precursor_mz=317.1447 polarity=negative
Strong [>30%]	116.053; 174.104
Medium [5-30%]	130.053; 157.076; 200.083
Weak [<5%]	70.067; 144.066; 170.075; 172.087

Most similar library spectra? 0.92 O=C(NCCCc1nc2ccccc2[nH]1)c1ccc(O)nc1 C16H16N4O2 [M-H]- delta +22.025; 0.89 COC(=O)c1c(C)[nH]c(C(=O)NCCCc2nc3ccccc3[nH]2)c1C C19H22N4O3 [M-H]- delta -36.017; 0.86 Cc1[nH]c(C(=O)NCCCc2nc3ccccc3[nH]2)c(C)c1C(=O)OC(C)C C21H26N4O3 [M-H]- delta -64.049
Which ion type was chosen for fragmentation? [M-H]-
Monoisotopic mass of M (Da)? 318.1514
Which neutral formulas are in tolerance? C11H25F2N2O4P (-0.1 ppm), C10H21F3N4O4 (+1.5 ppm), C16H22N4OS (+1.7 ppm), C8H18F4N8O (-6.3 ppm), C16H19FN4O2 (+8.7 ppm); 33 CHNOPSFCl formulas within 10 ppm
Write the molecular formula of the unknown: C16H22N4OS
Note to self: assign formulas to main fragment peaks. 200.083 C11H10N3O-, 174.104 C10H12N3-, 157.076 C10H9N2-, 130.053 C8H6N2-, 116.053 C5H10NS-, 70.067 C4H8N-
Structure, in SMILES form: O=C(NCCCc1nc2ccccc2[nH]1)N1CCCSCC1
Which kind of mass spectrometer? Bruker timsTOF Pro 2
Energy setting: 40 eV
Collision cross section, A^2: 174.2
